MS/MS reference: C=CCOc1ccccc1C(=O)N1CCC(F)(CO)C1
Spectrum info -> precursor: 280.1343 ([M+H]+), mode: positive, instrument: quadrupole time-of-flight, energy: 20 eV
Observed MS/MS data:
100.076/2 [C5H10NO+]; 105.070/3 [C8H9+]; 116.051/2 [C5H7FNO+]; 120.082/6 [C5H11FNO+]; 121.029/4 [C7H5O2+];
133.029/8; 133.065/7 [C9H9O+]; 146.062/67 [C6H9FNO2+]; 160.114/4; 161.060/100 [C10H9O2+];
239.096/3 [C12H14FNO3+]; 280.135/33 [C15H19FNO3+]
